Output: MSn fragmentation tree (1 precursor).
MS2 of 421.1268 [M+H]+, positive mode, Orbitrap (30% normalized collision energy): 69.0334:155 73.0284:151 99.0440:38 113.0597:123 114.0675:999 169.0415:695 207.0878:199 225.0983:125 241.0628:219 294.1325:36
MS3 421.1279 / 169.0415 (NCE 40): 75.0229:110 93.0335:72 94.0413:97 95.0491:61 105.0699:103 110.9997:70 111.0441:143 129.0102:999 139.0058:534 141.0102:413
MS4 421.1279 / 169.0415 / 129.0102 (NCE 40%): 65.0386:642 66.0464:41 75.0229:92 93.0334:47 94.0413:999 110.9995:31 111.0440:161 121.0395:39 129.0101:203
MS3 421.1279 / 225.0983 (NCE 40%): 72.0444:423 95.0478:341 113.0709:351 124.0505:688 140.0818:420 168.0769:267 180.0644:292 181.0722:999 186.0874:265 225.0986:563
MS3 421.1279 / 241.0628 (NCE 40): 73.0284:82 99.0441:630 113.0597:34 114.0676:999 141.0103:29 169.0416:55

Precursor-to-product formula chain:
C19H22ClN4O5+, minus C10H12N4O4 gives C9H10ClO+, minus C3H4 gives C6H6ClO+
C19H22ClN4O5+, minus C10H9ClO2 gives C9H13N4O3+
C19H22ClN4O5+, minus C7H8N4O2 gives C12H14ClO3+
Formula	C19H21ClN4O5
Smiles	Cn1c(=O)c2c(ncn2CCOC(=O)C(C)(C)Oc2ccc(Cl)cc2)n(C)c1=O
Name	Etofylline clofibrate
